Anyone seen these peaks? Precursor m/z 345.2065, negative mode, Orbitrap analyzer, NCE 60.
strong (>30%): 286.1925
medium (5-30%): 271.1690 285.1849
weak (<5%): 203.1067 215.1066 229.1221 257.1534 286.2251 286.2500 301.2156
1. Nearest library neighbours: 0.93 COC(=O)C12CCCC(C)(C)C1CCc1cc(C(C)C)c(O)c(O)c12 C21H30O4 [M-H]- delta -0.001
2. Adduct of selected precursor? [M-H]-
3. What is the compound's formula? C21H30O4
4. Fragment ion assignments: 286.1925 C19H26O2-; 285.1849 C19H25O2-; 271.1690 C18H23O2-
5. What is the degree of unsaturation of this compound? 7
6. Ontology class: Diterpenoids
7. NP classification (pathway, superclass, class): Terpenoids > Diterpenoids > Abietane diterpenoids
8. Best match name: 12-O-Methylcarnosic acid
9. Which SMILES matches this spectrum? COc1c(C(C)C)cc2c(c1O)C1(C(=O)O)CCCC(C)(C)C1CC2
10. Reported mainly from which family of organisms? Lamiaceae
